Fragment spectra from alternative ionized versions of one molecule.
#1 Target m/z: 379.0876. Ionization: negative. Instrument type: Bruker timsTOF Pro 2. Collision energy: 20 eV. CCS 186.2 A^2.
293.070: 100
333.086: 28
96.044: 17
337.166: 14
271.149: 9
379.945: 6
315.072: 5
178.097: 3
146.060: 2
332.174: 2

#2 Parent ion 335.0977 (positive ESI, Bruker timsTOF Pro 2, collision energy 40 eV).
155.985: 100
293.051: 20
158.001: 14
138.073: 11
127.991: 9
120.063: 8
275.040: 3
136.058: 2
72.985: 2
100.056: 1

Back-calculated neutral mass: 334.0894 from 379.0876 as [M+HCOO]-; 334.0904 from 335.0977 as [M+H]+.
{"formula": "C14H17ClF2N2O3", "fragments": "from the [M+H]+ precursor, 293.051 C11H12ClF2N2O3+; 138.073 C5H10F2NO+; 120.063 C5H8F2N+", "smiles": "CC(C)Oc1ncc(C(=O)N2CCC(O)(C(F)F)C2)cc1Cl"}
